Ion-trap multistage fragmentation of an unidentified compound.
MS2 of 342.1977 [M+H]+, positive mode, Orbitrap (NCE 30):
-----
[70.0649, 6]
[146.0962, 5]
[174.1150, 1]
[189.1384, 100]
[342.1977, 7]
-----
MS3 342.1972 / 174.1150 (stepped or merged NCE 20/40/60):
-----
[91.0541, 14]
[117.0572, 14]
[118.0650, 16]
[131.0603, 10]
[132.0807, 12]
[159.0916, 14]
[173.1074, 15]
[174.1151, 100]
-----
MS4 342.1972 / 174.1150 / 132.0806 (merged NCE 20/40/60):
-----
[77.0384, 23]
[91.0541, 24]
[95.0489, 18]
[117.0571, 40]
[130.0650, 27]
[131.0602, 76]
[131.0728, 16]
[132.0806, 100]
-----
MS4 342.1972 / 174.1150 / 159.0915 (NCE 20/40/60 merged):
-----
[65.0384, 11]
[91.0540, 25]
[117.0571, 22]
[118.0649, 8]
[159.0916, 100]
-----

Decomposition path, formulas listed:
C20H25FN3O+, minus C9H11FNO gives C11H14N2+, minus C2H4N gives C9H10N+
C20H25FN3O+, minus C9H11FNO gives C11H14N2+, minus CH3 gives C10H11N2+
FORMULA: C20H24FN3O
SMILES: N(C(=O)CCN1CCN(c2ccccc2C)CC1)c1ccc(F)cc1
